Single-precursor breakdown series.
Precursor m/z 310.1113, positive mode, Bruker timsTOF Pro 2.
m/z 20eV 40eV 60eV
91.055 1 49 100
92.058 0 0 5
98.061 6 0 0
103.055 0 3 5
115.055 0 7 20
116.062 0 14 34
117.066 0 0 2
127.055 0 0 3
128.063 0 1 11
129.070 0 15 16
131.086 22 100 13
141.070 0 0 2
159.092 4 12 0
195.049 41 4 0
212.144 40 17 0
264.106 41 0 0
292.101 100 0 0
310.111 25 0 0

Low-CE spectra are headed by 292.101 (C15H18NO3S+); high-CE spectra are headed by 91.055 (C7H7+).
adduct: [M+H]+
fragments: 292.101 C15H18NO3S+; 264.106 C14H18NO2S+; 195.049 C10H11O2S+; 131.086 C10H11+; 129.070 C10H9+; 116.062 C9H8+; 115.055 C9H7+; 91.055 C7H7+
formula: C15H19NO4S
name: 1-(5,6,7,8-tetrahydronaphthalene-2-sulfonyl)pyrrolidine-3-carboxylic acid
smiles: O=C(O)C1CCN(S(=O)(=O)c2ccc3c(c2)CCCC3)C1
